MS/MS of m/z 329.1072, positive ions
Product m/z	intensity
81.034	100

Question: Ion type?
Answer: [M+H]+
Question: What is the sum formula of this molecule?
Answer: C16H16N4O2S
Question: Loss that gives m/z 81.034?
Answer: C11H12N4OS
Question: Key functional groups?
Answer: nitrile; thioether; furan
Question: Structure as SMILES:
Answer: CC(CCC#N)Sc1nnc(-c2ccco2)n1Cc1ccco1
Question: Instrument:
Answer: Bruker timsTOF Pro 2
Question: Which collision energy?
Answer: 60 eV
Question: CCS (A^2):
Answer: 170.5
